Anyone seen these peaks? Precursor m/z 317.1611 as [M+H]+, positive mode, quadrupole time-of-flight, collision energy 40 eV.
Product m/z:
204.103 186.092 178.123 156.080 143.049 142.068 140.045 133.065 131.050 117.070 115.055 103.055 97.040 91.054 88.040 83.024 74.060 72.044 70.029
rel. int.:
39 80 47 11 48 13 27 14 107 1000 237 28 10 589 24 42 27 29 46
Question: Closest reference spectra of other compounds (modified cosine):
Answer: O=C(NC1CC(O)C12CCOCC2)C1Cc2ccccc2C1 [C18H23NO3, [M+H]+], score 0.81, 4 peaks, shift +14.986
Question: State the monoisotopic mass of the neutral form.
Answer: 316.1535
Question: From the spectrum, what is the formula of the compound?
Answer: C16H20N4O3
Question: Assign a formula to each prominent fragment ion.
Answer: 186.092 C12H12NO+, 131.050 C9H7O+, 117.070 C9H9+, 115.055 C9H7+, 91.054 C7H7+
Question: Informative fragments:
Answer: 91.054 = benzyl/tropylium
Question: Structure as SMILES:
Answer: Cc1noc(CNC(=O)N2CCOC(Cc3ccccc3)C2)n1
